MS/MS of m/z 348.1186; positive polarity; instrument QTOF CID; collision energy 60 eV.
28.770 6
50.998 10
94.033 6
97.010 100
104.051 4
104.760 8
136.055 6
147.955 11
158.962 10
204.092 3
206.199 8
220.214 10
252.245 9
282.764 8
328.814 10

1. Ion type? [M+H]+
2. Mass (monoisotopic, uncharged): 347.1104
3. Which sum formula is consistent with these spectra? C17H18FN3O2S
4. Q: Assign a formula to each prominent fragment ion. 204.092 C11H11FN3+; 136.055 C8H7FN+; 97.010 C5H5S+
5. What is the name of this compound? 2-[(cyclopropylcarbamoyl)amino]-N-(4-fluorophenyl)-N-[(thiophen-2-yl)methyl]acetamide
6. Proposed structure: C1CC1NC(=O)NCC(=O)N(Cc1cccs1)c1ccc(F)cc1
